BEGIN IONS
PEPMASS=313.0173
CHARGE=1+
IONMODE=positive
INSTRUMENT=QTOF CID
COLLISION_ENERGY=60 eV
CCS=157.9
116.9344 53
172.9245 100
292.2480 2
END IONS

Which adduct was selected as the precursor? [M+H]+. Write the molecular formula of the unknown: C12H13BrN2O3. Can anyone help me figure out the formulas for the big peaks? 172.9245 C5H2BrO2+; 116.9344 C3H2Br+. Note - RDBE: 7. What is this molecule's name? (4aR,7aS)-1-(3-bromofuran-2-carbonyl)-octahydro-1H-pyrrolo[3,4-b]pyridin-5-one. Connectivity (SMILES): O=C1NCC2C1CCCN2C(=O)c1occc1Br.
